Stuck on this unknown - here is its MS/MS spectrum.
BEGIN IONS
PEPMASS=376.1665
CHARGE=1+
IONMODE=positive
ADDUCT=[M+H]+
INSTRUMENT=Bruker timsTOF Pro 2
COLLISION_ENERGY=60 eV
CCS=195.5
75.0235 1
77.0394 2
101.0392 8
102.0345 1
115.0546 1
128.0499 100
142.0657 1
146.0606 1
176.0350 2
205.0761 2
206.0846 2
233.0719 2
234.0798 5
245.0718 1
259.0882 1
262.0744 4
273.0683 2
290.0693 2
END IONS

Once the [M+H]+ adduct is accounted for, M = 376.1665 - 1.0073 = 375.1592 Da.
My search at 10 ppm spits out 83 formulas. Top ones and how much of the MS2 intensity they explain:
C20H26NO4P -1.9 ppm, 100%
C21H26ClNO3 -2.4 ppm, 100%
C22H21N3O3 +2.5 ppm, 100%
Parsimony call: C22H21N3O3 (+2.5 ppm, RDBE 14) beats C20H26NO4P, which covers the fragments equally but needs more heteroatom kinds.
The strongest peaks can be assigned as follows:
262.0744 C16H10N2O2+, loss of C6H12NO
234.0798 C15H10N2O+, loss of C7H12NO2
128.0499 C9H6N+, loss of C13H16N2O3
Fragmentation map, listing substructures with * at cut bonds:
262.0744 *Oc1ccc(*)cc1NC(=O)c1ccc2ccccc2n1
128.0499 *c1ccc2ccccc2n1
Structure: COc1ccc(C(=O)N2CCCC2)cc1NC(=O)c1ccc2ccccc2n1 (C22H21N3O3).
